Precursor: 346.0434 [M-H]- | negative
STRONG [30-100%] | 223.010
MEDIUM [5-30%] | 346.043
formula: C16H14ClN3O2S
smiles: O=C(Cc1csc(Nc2cccc(Cl)c2)n1)NCc1ccco1
instrument: Orbitrap ID-X
collision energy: NCE 20
